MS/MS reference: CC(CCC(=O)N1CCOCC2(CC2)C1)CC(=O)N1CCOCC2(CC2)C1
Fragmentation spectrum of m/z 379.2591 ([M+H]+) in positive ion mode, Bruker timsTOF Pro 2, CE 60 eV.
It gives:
(128.1073, 999) | (140.1075, 944) | (97.0653, 555) | (96.0813, 554) | (224.1648, 547) | (168.1025, 416)
(100.0762, 368) | (126.0921, 334) | (69.0704, 289) | (124.0763, 258) | (110.0967, 195) | (79.0548, 181)
(70.0294, 155) | (84.0815, 144) | (125.0599, 139) | (82.0656, 119)
